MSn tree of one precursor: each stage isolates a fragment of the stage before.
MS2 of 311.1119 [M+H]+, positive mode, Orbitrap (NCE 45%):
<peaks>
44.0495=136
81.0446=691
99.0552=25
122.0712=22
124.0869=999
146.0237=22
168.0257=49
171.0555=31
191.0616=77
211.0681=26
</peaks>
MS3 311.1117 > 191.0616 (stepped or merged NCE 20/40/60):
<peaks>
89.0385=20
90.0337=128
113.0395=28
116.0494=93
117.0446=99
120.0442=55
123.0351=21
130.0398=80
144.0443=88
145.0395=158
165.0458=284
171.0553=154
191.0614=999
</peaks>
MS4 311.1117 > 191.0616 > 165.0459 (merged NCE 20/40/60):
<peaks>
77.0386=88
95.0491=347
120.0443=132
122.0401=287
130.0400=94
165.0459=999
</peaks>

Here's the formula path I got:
C14H14F3N4O+ -(C4H6F2N2)-> C10H8FN2O+ -(C2H2)-> C8H6FN2O+
1. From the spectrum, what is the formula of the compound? C14H13F3N4O
2. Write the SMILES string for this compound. C1Cn2cncc2CN1C(=O)Nc1ccccc1C(F)(F)F
3. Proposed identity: N-[2-(trifluoromethyl)phenyl]-5H,6H,7H,8H-imidazo[1,5-a]pyrazine-7-carboxamide
